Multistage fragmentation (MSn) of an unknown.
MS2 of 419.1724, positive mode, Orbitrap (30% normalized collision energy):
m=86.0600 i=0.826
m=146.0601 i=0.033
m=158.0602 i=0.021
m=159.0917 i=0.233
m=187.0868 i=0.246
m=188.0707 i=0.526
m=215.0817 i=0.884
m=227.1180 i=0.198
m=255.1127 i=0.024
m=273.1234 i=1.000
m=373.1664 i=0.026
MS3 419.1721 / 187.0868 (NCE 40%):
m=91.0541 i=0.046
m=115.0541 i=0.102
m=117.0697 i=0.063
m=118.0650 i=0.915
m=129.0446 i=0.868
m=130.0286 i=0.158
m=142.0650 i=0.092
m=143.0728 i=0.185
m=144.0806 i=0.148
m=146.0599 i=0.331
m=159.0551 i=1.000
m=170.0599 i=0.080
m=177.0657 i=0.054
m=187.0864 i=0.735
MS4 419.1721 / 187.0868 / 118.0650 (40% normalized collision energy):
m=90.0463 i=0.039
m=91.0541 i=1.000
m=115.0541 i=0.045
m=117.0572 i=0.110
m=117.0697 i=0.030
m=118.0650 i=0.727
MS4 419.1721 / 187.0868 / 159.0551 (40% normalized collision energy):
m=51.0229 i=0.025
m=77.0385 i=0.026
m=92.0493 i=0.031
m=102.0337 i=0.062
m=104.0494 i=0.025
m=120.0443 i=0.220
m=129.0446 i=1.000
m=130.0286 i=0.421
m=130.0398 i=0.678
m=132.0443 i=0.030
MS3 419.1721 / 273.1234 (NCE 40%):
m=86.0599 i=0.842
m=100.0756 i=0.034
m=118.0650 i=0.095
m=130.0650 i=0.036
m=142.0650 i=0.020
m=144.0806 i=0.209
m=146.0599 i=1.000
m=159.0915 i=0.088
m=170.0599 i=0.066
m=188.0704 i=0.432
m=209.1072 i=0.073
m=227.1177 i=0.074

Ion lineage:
C23H23N4O4+, minus C12H12N2O3 gives C11H11N2O+, minus C3H3NO gives C8H8N+
C23H23N4O4+, minus C12H12N2O3 gives C11H11N2O+, minus C2H4 gives C9H7N2O+
C23H23N4O4+, minus C8H6N2O gives C15H17N2O3+
adduct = [M+H]+
formula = C23H22N4O4
class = Carboxylic acids and derivatives
smiles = O=C(CCCn1cnc2ccccc2c1=O)NC(Cc1c[nH]c2ccccc12)C(=O)O
